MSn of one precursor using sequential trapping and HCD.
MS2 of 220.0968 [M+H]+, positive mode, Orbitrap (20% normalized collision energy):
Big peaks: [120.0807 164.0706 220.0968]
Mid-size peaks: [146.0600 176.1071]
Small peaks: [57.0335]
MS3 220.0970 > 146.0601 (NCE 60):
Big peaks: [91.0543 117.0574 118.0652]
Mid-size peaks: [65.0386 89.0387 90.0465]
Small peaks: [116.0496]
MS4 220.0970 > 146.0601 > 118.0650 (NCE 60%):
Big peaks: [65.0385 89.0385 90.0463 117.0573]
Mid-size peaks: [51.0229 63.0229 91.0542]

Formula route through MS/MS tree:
C12H14NO3+ -(C3H6O2)-> C9H8NO+ -(CO)-> C8H8N+
{"formula": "C12H13NO3", "smiles": "CCC(=O)N1CCc2cc(C(=O)O)ccc21"}
